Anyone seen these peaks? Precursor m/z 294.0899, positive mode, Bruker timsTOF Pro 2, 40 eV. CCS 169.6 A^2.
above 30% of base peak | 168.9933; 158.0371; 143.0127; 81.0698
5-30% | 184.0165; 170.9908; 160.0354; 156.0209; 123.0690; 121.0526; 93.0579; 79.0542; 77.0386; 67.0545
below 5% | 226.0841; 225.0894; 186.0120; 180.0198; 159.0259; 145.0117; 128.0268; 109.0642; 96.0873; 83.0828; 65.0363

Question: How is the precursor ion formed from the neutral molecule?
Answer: [M+H-H2O]+
Question: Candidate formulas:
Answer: C12H19ClFNO5 (-1.3 ppm), C15H18ClNO4 (+2.4 ppm), C14H18NO5P (+3.0 ppm), C10H18ClF4NO3 (+6.6 ppm), C15H19Cl2N3 (-7.8 ppm); 49 CHNOPSFCl formulas within 10 ppm
Question: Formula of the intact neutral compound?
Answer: C15H18ClNO4
Question: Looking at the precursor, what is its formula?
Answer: C15H17ClNO3+
Question: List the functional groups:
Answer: carboxylic acid; amide; methoxy; benzene ring; aryl chloride
Question: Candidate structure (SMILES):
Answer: COc1ccc(Cl)cc1NC(=O)CC1(C(=O)O)CCCC1
